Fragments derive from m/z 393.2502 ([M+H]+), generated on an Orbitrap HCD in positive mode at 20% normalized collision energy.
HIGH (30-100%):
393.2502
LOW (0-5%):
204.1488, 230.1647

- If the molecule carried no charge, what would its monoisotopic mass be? 392.2437
- What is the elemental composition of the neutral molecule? C21H28N8
- Precursor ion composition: C21H29N8+
- Interpreted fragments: 230.1647 C14H20N3+
- Sum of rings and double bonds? 12
- SMILES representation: c1(N2CCN(c3nc(C4CC4)nc(C)c3CC)CC2)c(C)c(C)nc2ncnn12
